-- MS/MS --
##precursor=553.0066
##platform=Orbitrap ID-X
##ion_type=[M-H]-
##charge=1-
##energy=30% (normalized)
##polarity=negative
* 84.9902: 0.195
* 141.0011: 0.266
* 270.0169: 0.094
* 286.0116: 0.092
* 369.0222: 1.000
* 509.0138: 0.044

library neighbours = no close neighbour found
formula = C21H13ClF6N2O5S
fragments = 141.0011 C6H5O2S-; 84.9902 CF3O-
rdbe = 13
smiles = O=C(O)c1ccc(S(=O)(=O)N(Cc2ccc(OC(F)(F)F)cc2)c2ncc(C(F)(F)F)cc2Cl)cc1
